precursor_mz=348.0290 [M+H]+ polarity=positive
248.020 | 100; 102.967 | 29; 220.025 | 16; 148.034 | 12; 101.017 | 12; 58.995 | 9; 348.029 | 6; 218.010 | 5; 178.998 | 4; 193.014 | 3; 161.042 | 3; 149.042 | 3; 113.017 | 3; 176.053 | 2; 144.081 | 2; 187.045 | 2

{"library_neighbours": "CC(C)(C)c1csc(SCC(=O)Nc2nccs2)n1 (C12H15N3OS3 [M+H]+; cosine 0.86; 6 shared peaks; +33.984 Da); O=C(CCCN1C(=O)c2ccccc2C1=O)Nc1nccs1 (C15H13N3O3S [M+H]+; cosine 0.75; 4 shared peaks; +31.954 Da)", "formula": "C15H13N3OS3", "rdbe": "11", "smiles": "n1c(-c2ccc(C)cc2)csc1SCC(=O)Nc1nccs1", "instrument": "Orbitrap ID-X", "collision_energy": "stepped or merged NCE 15/20/60"}
